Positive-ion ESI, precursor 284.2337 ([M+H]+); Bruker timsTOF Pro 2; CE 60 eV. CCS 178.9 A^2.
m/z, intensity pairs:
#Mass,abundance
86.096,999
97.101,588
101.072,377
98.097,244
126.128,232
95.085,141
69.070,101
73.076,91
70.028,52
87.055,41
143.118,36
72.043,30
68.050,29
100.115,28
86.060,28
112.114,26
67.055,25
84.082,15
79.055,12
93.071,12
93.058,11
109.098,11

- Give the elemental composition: C15H29N3O2
- Functional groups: amide; tertiary amine
- Translate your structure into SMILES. CCCCN(CC(N)=O)CC(=O)NC1CCC(C)CC1
